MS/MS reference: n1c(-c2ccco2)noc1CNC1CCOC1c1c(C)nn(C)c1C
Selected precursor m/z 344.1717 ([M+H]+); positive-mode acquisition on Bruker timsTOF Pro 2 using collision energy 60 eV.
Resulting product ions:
big peaks (30-100%):
123.0922 [C7H11N2+]
mid-size peaks (5-30%):
174.1032 [C10H12N3+], 147.0922 [C9H11N2+], 137.1078 [C8H13N2+], 111.0922 [C6H11N2+], 98.0606 [C5H8NO+]
small peaks (0-5%):
162.1032 [C9H12N3+], 135.0923 [C8H11N2+]
